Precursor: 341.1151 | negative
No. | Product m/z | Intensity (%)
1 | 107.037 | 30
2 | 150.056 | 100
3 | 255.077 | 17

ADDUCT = [M-H]-
NEUTRAL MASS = 342.1216
FORMULA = C18H18N2O5
FRAGMENTS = 255.077 C14H11N2O3-; 150.056 C8H8NO2-; 107.037 C6H5NO-
SMILES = CC(=O)Nc1ccc(OCC(=O)Nc2ccc3c(c2)OCCO3)cc1
INSTRUMENT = Bruker timsTOF Pro 2
COLLISION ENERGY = 40 eV
CCS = 190.2
